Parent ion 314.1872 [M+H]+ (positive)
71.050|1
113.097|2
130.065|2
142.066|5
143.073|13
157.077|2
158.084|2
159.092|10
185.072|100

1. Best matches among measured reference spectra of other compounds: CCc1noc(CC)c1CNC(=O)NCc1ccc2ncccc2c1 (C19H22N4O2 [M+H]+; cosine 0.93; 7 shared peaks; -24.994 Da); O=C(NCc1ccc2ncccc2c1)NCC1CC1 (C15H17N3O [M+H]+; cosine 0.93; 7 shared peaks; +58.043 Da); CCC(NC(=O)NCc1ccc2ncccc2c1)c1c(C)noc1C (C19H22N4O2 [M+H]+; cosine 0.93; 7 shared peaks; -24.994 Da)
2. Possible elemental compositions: C13H26F3N3S (-0.1 ppm), C18H23N3O2 (+2.9 ppm), C12H25F2N3O4 (-4.4 ppm); 26 CHNOPSFCl formulas within 10 ppm
3. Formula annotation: C18H23N3O2
4. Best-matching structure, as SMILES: CCC(NC(=O)NCc1ccc2ncccc2c1)C1CCCO1
5. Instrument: Bruker timsTOF Pro 2
6. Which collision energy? 40 eV
7. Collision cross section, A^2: 183.5
